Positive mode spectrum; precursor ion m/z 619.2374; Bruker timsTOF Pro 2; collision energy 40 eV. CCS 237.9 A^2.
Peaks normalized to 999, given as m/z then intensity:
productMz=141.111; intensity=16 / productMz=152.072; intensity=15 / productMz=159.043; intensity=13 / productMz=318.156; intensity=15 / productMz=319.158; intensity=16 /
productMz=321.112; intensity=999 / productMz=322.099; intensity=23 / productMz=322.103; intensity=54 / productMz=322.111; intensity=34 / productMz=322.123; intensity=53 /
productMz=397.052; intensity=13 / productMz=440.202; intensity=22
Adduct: [2M+Na]+. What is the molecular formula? C16H15FN4O. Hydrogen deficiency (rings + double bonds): 11. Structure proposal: O=C(Cn1nnc2ccccc21)NCCc1cccc(F)c1. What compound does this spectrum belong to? 2-(1H-1,2,3-benzotriazol-1-yl)-N-[2-(3-fluorophenyl)ethyl]acetamide.
